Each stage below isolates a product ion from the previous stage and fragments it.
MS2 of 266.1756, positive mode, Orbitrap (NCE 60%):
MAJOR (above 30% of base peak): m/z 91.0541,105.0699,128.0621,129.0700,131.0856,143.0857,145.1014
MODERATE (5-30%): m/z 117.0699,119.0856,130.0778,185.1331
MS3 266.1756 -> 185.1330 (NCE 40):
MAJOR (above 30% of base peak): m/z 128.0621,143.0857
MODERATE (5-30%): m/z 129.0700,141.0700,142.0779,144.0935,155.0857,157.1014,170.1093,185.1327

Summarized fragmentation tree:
C15H24NO3+ -(CH7NO3)-> C14H17+
adduct: [M+NH4]+
formula: C15H20O3
class: Prenol lipids / Terpene lactones
name: Arteannuin B
smiles: C=C1C(=O)OC23C1CCC(C)C2CCC1(C)OC13
main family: Asteraceae
